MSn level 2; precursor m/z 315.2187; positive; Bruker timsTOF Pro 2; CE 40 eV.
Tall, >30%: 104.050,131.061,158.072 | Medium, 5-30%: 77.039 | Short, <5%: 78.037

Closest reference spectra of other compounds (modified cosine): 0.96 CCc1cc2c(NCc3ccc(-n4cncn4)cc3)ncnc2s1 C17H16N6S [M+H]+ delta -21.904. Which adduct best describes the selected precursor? [M+H]+. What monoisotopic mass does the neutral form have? 314.2107. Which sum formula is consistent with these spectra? C18H26N4O. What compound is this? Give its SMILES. COC(CNCc1ccc(-n2cncn2)cc1)C1CCCCC1.
